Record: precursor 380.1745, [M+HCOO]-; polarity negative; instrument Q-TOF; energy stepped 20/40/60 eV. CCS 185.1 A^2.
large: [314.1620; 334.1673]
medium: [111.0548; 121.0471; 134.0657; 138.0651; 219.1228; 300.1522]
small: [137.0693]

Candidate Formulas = C18H26ClN3O (-0.4 ppm), C16H22FN5O2 (+1.6 ppm), C16H25N5OS (-5.0 ppm), C15H26FNO6 (+5.6 ppm), C18H25NO5 (+9.0 ppm); 28 CHNOPSFCl formulas within 10 ppm
Formula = C16H22FN5O2
Smiles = o1nc(C)cc1CN1CC(F)CC1CNC(=O)Cc1cnn(C)c1
